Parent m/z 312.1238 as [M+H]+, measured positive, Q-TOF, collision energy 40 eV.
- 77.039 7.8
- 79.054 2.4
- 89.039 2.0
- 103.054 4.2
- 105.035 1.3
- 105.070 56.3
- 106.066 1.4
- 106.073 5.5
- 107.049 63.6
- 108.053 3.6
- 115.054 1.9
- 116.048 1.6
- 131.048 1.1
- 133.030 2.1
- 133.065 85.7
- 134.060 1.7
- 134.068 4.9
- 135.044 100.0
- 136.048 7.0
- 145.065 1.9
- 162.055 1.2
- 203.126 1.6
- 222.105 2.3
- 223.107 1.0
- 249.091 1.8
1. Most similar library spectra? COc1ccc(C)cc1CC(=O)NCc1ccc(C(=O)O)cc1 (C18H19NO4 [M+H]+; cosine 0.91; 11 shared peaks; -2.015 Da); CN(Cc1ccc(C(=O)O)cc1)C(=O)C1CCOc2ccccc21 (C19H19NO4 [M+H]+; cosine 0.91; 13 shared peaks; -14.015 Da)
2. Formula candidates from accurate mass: C18H17NO4 (+2.5 ppm), C12H18N5O3P (+5.8 ppm), C8H16ClF2N9 (-6.4 ppm), C9H16F3N7S (+8.1 ppm); 41 CHNOPSFCl formulas within 10 ppm
3. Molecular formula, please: C18H17NO4
4. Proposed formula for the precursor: C18H18NO4+
5. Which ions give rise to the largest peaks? 135.044 C8H7O2+, 133.065 C9H9O+, 107.049 C7H7O+, 105.070 C8H9+, 77.039 C6H5+
6. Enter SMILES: O=C(O)c1ccc(CNC(=O)C2CCOc3ccccc32)cc1
7. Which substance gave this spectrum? 4-{[(3,4-dihydro-2H-1-benzopyran-4-yl)formamido]methyl}benzoic acid
